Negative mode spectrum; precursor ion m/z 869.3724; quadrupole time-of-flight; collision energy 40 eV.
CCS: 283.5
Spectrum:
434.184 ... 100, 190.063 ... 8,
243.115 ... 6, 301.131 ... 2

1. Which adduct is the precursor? [2M-H]-
2. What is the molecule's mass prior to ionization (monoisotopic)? 435.1907
3. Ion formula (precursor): C46H49N10O8-
4. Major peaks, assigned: 434.184 C23H24N5O4-; 243.115 C14H15N2O2-; 190.063 C9H8N3O2-
5. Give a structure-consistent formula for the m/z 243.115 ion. C14H15N2O2-
6. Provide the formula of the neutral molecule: C23H25N5O4
7. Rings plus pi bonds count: 14
8. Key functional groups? ester, amide, methoxy, urea, benzene ring, pyrazole
9. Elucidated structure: COC(=O)c1n[nH]c2ccc(NC(=O)C3(NC(=O)NCc4ccccc4)CCCC3)cc12
